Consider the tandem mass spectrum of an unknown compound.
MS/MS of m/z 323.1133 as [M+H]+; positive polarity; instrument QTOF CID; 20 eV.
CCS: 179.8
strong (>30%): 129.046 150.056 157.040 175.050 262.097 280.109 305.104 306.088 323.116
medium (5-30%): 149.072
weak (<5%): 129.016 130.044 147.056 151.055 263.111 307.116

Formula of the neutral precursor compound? C17H14N4O3. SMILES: c1cccc2nc(C(=O)Nc3ccc(C(N)=O)cc3OC)cnc12.
